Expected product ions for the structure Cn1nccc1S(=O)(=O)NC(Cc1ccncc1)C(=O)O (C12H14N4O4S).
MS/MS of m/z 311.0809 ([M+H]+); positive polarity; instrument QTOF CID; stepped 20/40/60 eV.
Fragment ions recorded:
(92.0503, 7),(93.0579, 74),(104.0500, 21),(106.0656, 5),(121.0767, 8),(150.0555, 60),(162.0337, 6),(218.0235, 6),(311.0823, 100)
